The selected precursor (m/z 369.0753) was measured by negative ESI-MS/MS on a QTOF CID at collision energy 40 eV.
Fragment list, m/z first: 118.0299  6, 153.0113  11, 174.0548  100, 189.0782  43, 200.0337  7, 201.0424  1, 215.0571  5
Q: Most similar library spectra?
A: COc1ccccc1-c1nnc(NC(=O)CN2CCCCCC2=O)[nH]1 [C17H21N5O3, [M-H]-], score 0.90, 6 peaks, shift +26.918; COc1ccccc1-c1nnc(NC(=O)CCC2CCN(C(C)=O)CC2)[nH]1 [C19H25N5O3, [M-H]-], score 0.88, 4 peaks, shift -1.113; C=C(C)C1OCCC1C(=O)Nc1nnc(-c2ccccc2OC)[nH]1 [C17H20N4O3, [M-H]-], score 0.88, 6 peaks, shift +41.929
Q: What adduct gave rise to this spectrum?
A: [M-H]-
Q: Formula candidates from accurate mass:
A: C16H19FN2O3S2 (+1.3 ppm), C17H15N4O4P (-1.4 ppm), C17H19ClO7 (+1.7 ppm), C18H15ClN4O3 (-1.9 ppm), C14H18F4N2OS2 (+7.9 ppm); 161 CHNOPSFCl formulas within 10 ppm
Q: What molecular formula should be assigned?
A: C18H15ClN4O3
Q: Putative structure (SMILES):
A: COc1ccccc1-c1nnc(NC(=O)C2Cc3cc(Cl)ccc3O2)[nH]1
